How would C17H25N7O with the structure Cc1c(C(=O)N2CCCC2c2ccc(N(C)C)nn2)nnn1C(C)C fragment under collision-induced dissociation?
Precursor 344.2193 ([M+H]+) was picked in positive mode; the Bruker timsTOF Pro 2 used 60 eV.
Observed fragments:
strong (>30%): 176.1189 [C10H14N3+] 161.0953 160.0877 [C9H10N3+] 133.0777 [C8H9N2+] 132.0734 131.0616 [C8H7N2+] 119.0615 [C7H7N2+] 118.0532 [C7H6N2+] 106.0655
medium (5-30%): 174.1034 [C10H12N3+] 118.0658 [C8H8N+] 91.0548
CCS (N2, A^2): 187.4
